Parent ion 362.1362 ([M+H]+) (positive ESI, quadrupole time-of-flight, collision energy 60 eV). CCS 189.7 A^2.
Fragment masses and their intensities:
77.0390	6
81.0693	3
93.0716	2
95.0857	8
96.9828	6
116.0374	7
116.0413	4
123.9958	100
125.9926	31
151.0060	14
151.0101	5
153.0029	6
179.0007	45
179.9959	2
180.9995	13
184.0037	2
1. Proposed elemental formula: C17H20ClN5O2
2. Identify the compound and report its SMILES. O=C(NCC1CCC2(CCCC2)O1)c1ccc(-n2cnnn2)cc1Cl
